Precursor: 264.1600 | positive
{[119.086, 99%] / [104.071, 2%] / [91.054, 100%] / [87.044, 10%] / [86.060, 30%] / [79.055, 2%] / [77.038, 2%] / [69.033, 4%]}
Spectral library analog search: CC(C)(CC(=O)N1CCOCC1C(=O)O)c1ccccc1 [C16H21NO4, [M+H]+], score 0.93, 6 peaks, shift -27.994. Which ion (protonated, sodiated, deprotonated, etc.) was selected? [M+H]+. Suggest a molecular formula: C15H21NO3. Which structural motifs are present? carboxylic acid; amide; benzene ring. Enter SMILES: C(CNC(=O)CC(C)(C)c1ccccc1)CC(=O)O. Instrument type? Bruker timsTOF Pro 2. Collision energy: 40 eV. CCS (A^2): 160.1.
